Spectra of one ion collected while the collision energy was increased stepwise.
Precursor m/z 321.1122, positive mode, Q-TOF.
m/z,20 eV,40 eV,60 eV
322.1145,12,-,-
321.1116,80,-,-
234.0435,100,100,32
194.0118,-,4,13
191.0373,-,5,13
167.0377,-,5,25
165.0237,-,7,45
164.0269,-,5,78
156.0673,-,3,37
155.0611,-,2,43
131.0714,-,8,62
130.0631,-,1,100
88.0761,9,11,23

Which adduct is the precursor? [M+H]+
MS2 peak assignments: 234.0435 C11H9ClN3O+; 191.0373 C10H8ClN2+; 156.0673 C10H8N2+; 155.0611 C10H7N2+; 88.0761 C4H10NO+
Elemental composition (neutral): C15H17ClN4O2
Name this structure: N-[1-(2-chlorophenyl)-5-methyl-1H-pyrazol-3-yl]morpholine-4-carboxamide
Structural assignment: Cc1cc(NC(=O)N2CCOCC2)nn1-c1ccccc1Cl
